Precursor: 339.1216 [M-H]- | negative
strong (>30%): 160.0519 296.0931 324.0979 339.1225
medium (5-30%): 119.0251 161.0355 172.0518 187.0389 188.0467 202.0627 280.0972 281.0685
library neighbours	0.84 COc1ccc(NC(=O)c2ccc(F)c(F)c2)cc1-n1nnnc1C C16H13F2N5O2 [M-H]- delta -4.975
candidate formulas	C16H16N6O3 (+1.4 ppm), C8H17F5N6O3 (+1.9 ppm), C10H17N10O2P (+4.5 ppm), C8H20F4N6O2S (-4.6 ppm), C10H21ClN6O5 (+7.9 ppm); 68 CHNOPSFCl formulas within 10 ppm
formula	C16H16N6O3
groups	amide; methoxy; benzene ring; pyridine
smiles	COc1ccc(NC(=O)c2cccnc2OC)cc1-n1nnnc1C
name	2-methoxy-N-[4-methoxy-3-(5-methyl-1H-1,2,3,4-tetrazol-1-yl)phenyl]pyridine-3-carboxamide
instrument	Bruker timsTOF Pro 2
collision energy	20 eV
ccs	185.5
